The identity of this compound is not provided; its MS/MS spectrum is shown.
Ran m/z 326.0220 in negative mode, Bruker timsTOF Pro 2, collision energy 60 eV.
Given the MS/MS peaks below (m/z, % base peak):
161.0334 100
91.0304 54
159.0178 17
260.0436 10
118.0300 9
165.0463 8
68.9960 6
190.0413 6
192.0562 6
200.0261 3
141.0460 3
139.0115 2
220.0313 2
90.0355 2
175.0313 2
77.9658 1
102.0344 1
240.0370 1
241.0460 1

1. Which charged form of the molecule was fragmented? [M-H]-
2. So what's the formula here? C13H8F3N3O2S
3. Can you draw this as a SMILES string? N#Cc1cccc(S(=O)(=O)Nc2cccc(C(F)(F)F)n2)c1
